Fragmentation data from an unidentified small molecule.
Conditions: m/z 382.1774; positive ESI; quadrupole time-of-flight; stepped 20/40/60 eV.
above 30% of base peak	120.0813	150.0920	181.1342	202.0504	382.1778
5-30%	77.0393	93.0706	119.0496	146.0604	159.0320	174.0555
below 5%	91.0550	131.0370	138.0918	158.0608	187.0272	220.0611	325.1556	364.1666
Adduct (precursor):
[M+H]+
Molecular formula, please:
C21H23N3O4
Functional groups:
amide; phenol; methoxy; benzene ring; pyridine
SMILES:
COc1ccc2c(O)c(C(=O)N(C)Cc3ncc(C)c(OC)c3C)cnc2c1
